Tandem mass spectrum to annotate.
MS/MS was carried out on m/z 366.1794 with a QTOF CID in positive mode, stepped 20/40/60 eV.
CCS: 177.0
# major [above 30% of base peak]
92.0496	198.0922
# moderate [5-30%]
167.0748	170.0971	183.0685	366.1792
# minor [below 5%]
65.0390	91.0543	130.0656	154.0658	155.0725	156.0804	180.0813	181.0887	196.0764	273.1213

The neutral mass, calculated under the [M+H]+ assumption, is 366.1794 - 1.0073 = 365.1721 Da.
Of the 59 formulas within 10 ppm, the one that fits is C19H22F3N3O (+1.7 ppm, RDBE 9).
Assign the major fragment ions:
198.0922 C13H12NO+, loss of C6H11F3N2
196.0764 C13H10NO+, loss of C6H13F3N2
183.0685 C12H9NO+, loss of C7H14F3N2
92.0496 C6H6N+, loss of C13H17F3N2O
65.0390 C5H5+, loss of C14H18F3N3O
Fragment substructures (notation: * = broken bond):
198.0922 *Cc1ccccc1OCc1cccnc1
196.0764 *Cc1ccccc1OCc1cccnc1
183.0685 *c1ccccc1OCc1cccnc1
92.0496 *Cc1cccnc1
Verdict: N-({2-[(pyridin-3-yl)methoxy]phenyl}methyl)-1-(2,2,2-trifluoroethyl)pyrrolidin-3-amine, formula C19H22F3N3O, SMILES FC(F)(F)CN1CCC(NCc2ccccc2OCc2cccnc2)C1.
Some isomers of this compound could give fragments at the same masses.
